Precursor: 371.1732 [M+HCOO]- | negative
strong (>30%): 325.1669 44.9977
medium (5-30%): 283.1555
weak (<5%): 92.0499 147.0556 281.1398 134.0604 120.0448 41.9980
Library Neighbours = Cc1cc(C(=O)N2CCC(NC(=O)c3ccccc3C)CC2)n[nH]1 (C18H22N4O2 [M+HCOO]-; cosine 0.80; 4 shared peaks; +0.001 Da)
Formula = C18H22N4O2
Precursor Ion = C19H23N4O4-
Fragments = 325.1669 C18H21N4O2-, 283.1555 C16H19N4O-
Smiles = CC(=O)Nc1ccc(C(=O)N2CCCC(c3cnn(C)c3)C2)cc1
Instrument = Orbitrap ID-X
Collision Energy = merged NCE 15/20/60
